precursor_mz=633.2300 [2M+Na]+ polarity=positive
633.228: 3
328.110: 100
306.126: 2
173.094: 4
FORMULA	C15H19N3O2S
SMILES	c1cc(OC)ccc1S(=O)Cc1nnc(C2CCC2)n1C
INSTRUMENT	Bruker timsTOF Pro 2
COLLISION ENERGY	20 eV
CCS	244.1
